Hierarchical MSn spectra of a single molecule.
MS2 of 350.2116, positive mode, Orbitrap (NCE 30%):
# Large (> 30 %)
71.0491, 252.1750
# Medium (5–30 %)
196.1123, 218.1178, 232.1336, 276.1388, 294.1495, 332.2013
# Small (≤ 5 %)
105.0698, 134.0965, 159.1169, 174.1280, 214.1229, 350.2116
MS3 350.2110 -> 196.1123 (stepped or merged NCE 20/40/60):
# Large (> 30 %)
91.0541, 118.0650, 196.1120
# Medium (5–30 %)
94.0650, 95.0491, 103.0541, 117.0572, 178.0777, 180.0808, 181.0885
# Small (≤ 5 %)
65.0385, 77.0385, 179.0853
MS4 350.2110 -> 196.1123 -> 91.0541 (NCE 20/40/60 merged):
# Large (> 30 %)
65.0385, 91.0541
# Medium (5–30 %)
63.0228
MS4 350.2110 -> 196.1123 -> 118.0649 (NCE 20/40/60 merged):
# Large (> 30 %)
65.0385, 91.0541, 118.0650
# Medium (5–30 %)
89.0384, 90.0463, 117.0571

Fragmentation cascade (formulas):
C23H28NO2+ -(C9H14O2)-> C14H14N+ -(C7H7N)-> C7H7+
C23H28NO2+ -(C9H14O2)-> C14H14N+ -(C6H6)-> C8H8N+
1. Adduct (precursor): [M+H]+
2. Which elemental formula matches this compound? C23H27NO2
3. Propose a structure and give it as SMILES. O1CCCC1C(=O)N1c2ccccc2C(C)(c2ccccc2)CC1(C)C
